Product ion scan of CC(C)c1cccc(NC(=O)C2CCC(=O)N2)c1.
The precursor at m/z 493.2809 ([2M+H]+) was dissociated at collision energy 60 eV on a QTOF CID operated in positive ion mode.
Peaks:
strong (>30%): 84.0446 136.1127
medium (5-30%): 94.0660
Ion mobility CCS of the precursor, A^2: 218.4
